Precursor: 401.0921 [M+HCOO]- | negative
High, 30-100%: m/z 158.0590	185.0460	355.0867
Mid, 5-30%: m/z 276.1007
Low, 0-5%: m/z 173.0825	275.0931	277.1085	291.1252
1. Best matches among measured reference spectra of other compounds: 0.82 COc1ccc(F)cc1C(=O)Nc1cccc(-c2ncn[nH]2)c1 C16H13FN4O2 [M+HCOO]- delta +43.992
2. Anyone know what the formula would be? C17H16N4O3S
3. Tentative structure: CS(=O)(=O)Cc1ccc(C(=O)Nc2cccc(-c3ncn[nH]3)c2)cc1
4. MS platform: Orbitrap ID-X
5. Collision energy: merged NCE 15/20/60
